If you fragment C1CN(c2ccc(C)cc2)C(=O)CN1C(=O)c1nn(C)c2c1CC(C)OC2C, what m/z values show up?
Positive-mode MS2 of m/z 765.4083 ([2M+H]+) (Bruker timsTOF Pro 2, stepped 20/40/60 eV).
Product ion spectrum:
# m/z Relative assignment
119.0495 3 C8H7O+
161.0968 4 C11H13O+
193.0976 41 C10H13N2O2+
236.1396 5 C12H18N3O2+
383.2077 100 C21H27N4O3+
Collision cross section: 277.4
